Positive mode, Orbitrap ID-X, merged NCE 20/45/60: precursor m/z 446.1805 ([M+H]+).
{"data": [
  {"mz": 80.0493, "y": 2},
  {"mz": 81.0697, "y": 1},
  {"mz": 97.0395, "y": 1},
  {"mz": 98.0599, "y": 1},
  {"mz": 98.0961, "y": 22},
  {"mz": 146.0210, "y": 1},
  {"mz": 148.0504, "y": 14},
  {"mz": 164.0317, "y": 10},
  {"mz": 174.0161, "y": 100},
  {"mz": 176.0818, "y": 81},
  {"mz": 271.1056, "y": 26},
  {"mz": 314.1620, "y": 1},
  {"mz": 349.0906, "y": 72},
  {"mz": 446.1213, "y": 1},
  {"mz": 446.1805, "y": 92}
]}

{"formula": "C22H22F3N5O2", "smiles": "O=C(c1ccc(C(F)(F)F)nc1)N1CCC(COc2ccc3nc(C4CC4)cn3n2)CC1"}
